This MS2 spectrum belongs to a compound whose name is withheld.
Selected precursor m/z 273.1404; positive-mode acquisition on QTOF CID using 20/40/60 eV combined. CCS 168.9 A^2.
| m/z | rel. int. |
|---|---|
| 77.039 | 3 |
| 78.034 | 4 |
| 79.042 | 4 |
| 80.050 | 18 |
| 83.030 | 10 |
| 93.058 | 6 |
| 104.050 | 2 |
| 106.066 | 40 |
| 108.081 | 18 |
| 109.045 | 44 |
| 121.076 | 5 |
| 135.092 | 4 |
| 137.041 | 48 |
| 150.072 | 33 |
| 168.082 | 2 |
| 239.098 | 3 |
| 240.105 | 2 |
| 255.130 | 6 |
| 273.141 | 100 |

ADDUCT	[M+H]+
NEUTRAL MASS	272.1325
PRECURSOR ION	C16H18FN2O+
FRAGMENTS	150.072 C9H9FN+; 137.041 C8H6FO+; 109.045 C7H6F+; 108.081 C7H10N+; 106.066 C7H8N+
DIAGNOSTIC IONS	109.045 = fluorobenzyl, 77.039 = phenyl
FORMULA	C16H17FN2O
RDBE	9
GROUPS	amide; benzene ring; pyridine; aryl fluoride
SMILES	c1ncccc1C(C)N(C)C(=O)c1ccc(F)c(C)c1
